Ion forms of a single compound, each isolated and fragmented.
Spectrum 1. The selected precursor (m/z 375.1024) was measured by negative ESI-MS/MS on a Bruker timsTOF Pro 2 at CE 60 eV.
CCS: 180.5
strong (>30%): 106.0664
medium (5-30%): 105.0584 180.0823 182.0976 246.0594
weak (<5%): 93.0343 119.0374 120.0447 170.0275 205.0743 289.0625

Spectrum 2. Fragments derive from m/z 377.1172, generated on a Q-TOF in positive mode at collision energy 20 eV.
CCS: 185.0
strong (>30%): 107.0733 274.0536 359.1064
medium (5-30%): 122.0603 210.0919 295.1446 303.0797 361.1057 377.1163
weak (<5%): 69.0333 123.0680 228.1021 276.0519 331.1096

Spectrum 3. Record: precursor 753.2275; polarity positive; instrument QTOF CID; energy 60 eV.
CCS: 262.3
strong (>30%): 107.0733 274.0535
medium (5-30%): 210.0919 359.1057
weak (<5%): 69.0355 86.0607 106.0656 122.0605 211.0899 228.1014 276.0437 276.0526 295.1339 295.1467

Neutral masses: 376.1097 from 375.1024 as [M-H]-, 376.1099 from 377.1172 as [M+H]+, 376.1101 from 753.2275 as [2M+H]+.
1. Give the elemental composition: C18H20N2O5S
2. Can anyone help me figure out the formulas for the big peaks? from the [M-H]- precursor, 246.0594 C13H12NO2S-, 119.0374 C7H5NO-, 106.0664 C7H8N-, 105.0584 C7H7N-
3. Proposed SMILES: Cc1cccc(NS(=O)(=O)c2cccc(C(=O)NCC(C)C(=O)O)c2)c1
